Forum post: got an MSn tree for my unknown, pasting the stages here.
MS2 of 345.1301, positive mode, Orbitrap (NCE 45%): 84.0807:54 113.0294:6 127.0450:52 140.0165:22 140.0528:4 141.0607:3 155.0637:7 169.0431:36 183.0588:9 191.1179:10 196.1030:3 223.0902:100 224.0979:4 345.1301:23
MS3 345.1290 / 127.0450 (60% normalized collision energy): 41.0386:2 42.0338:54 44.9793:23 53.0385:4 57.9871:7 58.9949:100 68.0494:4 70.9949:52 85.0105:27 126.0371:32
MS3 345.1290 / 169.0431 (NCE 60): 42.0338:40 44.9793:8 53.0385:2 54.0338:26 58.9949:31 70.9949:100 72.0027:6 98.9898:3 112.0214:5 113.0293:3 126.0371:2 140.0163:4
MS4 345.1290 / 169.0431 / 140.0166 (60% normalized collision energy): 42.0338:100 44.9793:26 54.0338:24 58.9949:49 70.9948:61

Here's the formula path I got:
C15H25N2O3S2+, minus C9H16NO3S gives C6H9NS+
C15H25N2O3S2+, minus C8H16O2S gives C7H9N2OS+, minus CH3N gives C6H6NOS+
adduct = [M+H]+
formula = C15H24N2O3S2
smiles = Cc1nc(C)c(C(=O)N2CCC(S(=O)(=O)CC(C)C)CC2)s1
